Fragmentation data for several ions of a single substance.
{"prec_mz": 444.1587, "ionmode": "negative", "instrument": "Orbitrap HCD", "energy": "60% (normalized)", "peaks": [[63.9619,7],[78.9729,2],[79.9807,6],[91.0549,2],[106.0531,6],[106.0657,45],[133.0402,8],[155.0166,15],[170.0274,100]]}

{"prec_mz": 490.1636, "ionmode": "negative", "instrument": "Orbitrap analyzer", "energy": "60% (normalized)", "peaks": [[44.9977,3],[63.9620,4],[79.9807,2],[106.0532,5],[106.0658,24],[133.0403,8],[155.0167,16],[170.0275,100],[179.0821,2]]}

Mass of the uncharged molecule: 445.1660 from 444.1587 as [M-H]-; 445.1654 from 490.1636 as [M+HCOO]-.
Formula: C22H27N3O5S
Fragments: from the [M-H]- precursor, 170.0274 C7H8NO2S-, 155.0166 C7H7O2S-, 133.0402 C7H5N2O-, 106.0657 C7H8N-, 63.9619 O2S-
Smiles: CCOC(=O)Nc1ccc(NC(=O)C2CCN(S(=O)(=O)c3ccc(C)cc3)CC2)cc1
